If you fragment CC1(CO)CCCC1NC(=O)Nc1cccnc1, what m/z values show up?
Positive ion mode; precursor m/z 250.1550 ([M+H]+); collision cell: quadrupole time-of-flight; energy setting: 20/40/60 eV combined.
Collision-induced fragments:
(121.0400 : 100) "C6H5N2O+"
(95.0607 : 48) "C5H7N2+"
(250.1553 : 39) "C13H20N3O2+"
(130.1230 : 21) "C7H16NO+"
(78.0342 : 10) "C5H4N+"
(68.0498 : 5) "C4H6N+"
(93.0449 : 2) "C5H5N2+"
(94.0289 : 2) "C5H4NO+"
CCS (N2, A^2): 160.5
